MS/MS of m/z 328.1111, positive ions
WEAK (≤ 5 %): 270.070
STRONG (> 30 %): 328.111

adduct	[M+H]+
formula	C17H17N3O2S
fragments	270.070 C14H12N3OS+
groups	benzene ring, thiophene, pyrimidine
smiles	CC1(C)Cc2c(sc3nc(-c4ccccc4)n(N)c(=O)c23)CO1
name	3-amino-6,6-dimethyl-2-phenyl-3,5,6,8-tetrahydro-4H-pyrano[4',3':4,5]thieno[2,3-d]pyrimidin-4-one
instrument	Orbitrap ID-X
collision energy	NCE 20
